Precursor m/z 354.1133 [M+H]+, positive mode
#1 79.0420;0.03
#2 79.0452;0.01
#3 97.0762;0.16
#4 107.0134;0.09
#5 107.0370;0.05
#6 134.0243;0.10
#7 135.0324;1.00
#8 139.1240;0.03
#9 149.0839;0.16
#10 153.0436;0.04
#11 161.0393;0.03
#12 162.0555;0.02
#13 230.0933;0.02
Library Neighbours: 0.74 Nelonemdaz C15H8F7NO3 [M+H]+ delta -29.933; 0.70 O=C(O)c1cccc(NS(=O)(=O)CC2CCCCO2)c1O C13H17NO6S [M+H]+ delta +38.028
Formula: C15H19N3O5S
Fragments: 149.0839 C9H11NO+, 135.0324 C7H5NO2+, 134.0243 C7H4NO2+, 107.0134 C6H3O2+, 97.0762 C5H9N2+
Smiles: Cc1cnn(C)c1S(=O)(=O)Nc1cccc(C(=O)O)c1OC(C)C
Instrument: Bruker timsTOF Pro 2
Collision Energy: 40 eV
Ccs: 245.9
